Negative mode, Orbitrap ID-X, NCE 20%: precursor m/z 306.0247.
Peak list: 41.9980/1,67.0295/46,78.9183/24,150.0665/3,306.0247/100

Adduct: [M-H]-
Formula: C13H14BrN3O
Groups: amide, benzene ring, imidazole, aryl bromide
Smiles: O=C(NCCCn1ccnc1)c1cccc(Br)c1
